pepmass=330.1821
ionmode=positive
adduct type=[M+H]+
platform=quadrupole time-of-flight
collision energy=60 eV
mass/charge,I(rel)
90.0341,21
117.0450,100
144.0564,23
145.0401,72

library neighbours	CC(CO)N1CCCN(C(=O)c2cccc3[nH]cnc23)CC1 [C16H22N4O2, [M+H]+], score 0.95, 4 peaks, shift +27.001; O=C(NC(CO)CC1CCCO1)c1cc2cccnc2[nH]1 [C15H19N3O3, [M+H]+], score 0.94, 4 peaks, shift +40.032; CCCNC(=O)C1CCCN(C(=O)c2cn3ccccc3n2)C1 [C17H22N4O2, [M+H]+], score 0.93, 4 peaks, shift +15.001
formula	C18H23N3O3
precursor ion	C18H24N3O3+
fragments	145.0401 C8H5N2O+, 144.0564 C8H6N3+, 117.0450 C7H5N2+
groups	amide, methoxy, benzene ring, morpholine, imidazole
smiles	COC1CCCC1C1COCCN1C(=O)c1cccc2[nH]cnc12
name	4-[3-(2-methoxycyclopentyl)morpholine-4-carbonyl]-1H-1,3-benzodiazole
